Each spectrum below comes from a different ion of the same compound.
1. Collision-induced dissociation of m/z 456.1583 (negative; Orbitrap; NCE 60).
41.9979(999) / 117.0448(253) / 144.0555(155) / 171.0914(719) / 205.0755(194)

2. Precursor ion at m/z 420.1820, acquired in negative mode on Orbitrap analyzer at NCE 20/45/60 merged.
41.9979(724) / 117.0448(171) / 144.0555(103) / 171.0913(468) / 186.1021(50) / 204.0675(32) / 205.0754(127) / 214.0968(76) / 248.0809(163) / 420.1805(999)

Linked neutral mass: 421.1889 from 456.1583 as [M+Cl]-; 421.1893 from 420.1820 as [M-H]-
{"formula": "C26H23N5O", "fragments": "from the [M-H]- precursor, 248.0809 C15H10N3O-; 205.0754 C14H9N2-; 171.0913 C11H11N2-; 117.0448 C7H5N2-; 41.9979 CNO-", "smiles": "CC(C)C(NC(=O)c1cc(-c2cccnc2)nc2ccccc12)c1nc2ccccc2[nH]1"}
